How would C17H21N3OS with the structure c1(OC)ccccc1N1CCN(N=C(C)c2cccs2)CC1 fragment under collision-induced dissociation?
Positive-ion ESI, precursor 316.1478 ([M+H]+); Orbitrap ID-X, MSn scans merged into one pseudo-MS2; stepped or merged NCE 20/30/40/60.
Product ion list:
191.1178, 100% C11H15N2O+; 56.0494, 93% C3H6N+; 134.0599, 66% C8H8NO+; 150.0912, 59% C9H12NO+; 135.0677, 35% C8H9NO+;
192.1256, 34% C11H16N2O+; 316.1480, 24% C17H22N3OS+; 72.0807, 19% C4H10N+; 55.0177, 12%; 65.0385, 11% C5H5+;
120.0442, 10% C7H6NO+; 93.0334, 8% C6H5O+; 164.1071, 7% C10H14NO+; 148.0756, 7% C9H10NO+; 123.0551, 6%;
136.0757, 4% C8H10NO+; 156.9851, 4%; 121.0521, 4% C7H7NO+; 162.0913, 3% C10H12NO+
